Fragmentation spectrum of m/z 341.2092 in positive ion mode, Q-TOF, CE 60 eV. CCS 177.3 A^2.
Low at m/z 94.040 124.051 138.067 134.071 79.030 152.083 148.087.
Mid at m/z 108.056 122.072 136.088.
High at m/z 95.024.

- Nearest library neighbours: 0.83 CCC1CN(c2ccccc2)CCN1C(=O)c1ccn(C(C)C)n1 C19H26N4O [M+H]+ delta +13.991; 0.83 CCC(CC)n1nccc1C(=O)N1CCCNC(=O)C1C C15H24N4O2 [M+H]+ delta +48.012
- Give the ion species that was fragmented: [M+H]+
- Neutral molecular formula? C18H24N6O
- For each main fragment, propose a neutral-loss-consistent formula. 122.072 C6H8N3+; 108.056 C5H6N3+; 95.024 C4H3N2O+
- Molecular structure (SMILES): n1(C2CCCC2)nccc1C(=O)N1CCCN(c2ncccn2)CC1
